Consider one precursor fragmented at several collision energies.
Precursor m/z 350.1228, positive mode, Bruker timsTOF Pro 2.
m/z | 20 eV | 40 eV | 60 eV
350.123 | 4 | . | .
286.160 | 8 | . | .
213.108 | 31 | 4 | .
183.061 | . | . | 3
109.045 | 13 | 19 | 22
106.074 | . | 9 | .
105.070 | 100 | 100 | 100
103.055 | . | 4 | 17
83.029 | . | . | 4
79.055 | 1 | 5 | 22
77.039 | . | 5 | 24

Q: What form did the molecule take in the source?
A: [M+H]+
Q: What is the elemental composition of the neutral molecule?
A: C18H20FNO3S
Q: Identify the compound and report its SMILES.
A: Cc1ccccc1CS(=O)(=O)CC(=O)N(C)Cc1ccccc1F
